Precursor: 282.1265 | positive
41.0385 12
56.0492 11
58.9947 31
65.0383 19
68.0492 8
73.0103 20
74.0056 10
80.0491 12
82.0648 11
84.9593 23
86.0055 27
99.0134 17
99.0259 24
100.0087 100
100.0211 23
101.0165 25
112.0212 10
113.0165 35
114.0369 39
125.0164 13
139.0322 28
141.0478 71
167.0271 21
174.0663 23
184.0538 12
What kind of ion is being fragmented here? [M+H]+
Enter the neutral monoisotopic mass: 281.1198
Elemental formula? C13H19N3O2S
Any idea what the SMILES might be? s1c(C(=O)NC(C)C2CCOC2)cnc1NC1CC1
MS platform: Orbitrap ID-X
Collision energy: 60% (normalized)
